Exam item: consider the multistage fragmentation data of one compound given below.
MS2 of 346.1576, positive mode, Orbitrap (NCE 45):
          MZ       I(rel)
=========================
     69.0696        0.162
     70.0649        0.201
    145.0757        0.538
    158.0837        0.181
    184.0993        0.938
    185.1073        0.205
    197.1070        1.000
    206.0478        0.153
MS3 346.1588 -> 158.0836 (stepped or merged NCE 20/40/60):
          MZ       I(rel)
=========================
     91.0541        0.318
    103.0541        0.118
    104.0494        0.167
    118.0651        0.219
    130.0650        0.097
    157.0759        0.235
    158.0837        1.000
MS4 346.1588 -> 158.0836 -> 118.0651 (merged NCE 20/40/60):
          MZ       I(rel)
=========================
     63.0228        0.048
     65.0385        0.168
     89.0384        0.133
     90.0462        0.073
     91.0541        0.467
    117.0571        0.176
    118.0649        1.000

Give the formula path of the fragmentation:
C18H24N3O2S+ -(C8H14NO2S)-> C10H10N2+ -(C2H2N)-> C8H8N+
1. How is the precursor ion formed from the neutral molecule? [M+H]+
2. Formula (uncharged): C18H23N3O2S
3. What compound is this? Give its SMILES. O=S(=O)(CCC1CC1)N1CCCC1c1ncc(-c2ccccc2)[nH]1
